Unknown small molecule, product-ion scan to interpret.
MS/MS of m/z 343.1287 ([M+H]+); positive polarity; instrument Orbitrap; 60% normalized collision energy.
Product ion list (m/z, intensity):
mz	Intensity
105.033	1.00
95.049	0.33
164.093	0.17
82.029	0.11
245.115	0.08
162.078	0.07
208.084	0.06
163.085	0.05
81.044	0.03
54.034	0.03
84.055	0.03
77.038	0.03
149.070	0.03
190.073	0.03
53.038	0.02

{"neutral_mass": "342.1216", "diagnostic_ions": "105.033 = benzoyl, 77.038 = phenyl", "formula": "C18H18N2O5", "class": "Carboxylic acids and derivatives / Amino acids, peptides, and analogues", "groups": "ester, amide, nitro, benzene ring", "smiles": "CCOC(=O)C(Cc1ccc([N+](=O)[O-])cc1)NC(=O)c1ccccc1"}
